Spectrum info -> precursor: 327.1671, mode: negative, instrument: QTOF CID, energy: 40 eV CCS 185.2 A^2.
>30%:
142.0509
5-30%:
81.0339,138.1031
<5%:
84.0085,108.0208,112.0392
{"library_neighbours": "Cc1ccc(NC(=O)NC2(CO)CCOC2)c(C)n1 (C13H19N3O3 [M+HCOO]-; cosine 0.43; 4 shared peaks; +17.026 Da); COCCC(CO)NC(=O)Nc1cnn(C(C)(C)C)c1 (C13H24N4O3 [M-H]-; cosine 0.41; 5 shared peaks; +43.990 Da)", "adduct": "[M+HCOO]-", "candidate_formulas": "C13H22N4O3 (-1.0 ppm), C12H26O7 (+3.7 ppm), C13H25ClF2N2 (+5.2 ppm), C11H19FN8 (-9.8 ppm); 12 CHNOPSFCl formulas within 10 ppm", "formula": "C13H22N4O3", "smiles": "C1(CO)(NC(=O)Nc2cnn(C(C)(C)C)c2)CCOC1", "name": "3-(1-tert-butyl-1H-pyrazol-4-yl)-1-[3-(hydroxymethyl)oxolan-3-yl]urea"}
